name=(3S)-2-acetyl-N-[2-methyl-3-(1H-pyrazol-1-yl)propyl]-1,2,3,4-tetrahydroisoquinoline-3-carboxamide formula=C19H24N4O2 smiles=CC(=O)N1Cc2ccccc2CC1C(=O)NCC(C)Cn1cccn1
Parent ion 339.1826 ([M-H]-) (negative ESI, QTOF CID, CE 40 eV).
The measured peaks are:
{"ms2": [[67.0304,24],[115.0561,30],[130.0667,42],[132.0822,100],[156.0824,17],[158.0613,41],[295.1586,15],[297.1726,83]]}
